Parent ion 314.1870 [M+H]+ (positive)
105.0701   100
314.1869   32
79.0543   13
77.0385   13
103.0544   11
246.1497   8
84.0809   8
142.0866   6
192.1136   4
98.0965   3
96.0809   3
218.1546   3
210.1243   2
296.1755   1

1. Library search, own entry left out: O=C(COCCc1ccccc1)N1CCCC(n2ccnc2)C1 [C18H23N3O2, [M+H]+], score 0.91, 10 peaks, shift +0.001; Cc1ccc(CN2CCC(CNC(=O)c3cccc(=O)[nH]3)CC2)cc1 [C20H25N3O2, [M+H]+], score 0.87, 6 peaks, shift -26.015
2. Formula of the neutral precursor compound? C18H23N3O2
3. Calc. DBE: 9
4. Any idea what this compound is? 2-(2-phenylethoxy)-1-[3-(1H-pyrazol-1-yl)piperidin-1-yl]ethan-1-one
5. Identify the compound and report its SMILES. O=C(COCCc1ccccc1)N1CCCC(n2cccn2)C1
6. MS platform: Bruker timsTOF Pro 2
7. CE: stepped 20/40/60 eV
8. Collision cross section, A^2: 169.4
